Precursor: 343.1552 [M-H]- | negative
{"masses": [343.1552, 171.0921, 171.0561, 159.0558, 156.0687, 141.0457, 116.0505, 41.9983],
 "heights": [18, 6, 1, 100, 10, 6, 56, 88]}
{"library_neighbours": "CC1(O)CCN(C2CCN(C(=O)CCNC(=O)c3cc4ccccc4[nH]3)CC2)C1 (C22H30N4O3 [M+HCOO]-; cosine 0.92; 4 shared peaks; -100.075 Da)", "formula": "C21H20N4O", "smiles": "C(=O)(NCCc1ccc(-c2ccnn2C)cc1)c1cc2ccccc2[nH]1", "instrument": "Orbitrap ID-X, MSn scans merged into one pseudo-MS2", "collision_energy": "merged NCE 20/30/40/60"}
